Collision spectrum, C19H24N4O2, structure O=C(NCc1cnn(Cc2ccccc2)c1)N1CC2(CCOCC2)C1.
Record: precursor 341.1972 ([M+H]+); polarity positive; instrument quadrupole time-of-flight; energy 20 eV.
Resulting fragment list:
[91.055, 23]|[154.087, 7]|[159.092, 36]|[171.092, 4]|[183.113, 6]|[218.155, 4]|[261.161, 23]|[341.198, 100]
Collision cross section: 193.8
